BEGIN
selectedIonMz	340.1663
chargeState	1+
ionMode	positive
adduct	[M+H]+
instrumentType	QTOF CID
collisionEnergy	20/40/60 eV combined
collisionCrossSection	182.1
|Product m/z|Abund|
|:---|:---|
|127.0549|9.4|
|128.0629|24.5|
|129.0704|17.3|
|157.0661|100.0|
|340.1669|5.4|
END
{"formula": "C19H21N3O3", "fragments": "157.0661 C11H9O+; 129.0704 C10H9+; 128.0629 C10H8+", "smiles": "Cc1nnc(C2CN(C(=O)c3ccc4c(c3)CCC=C4)CC(C)O2)o1"}
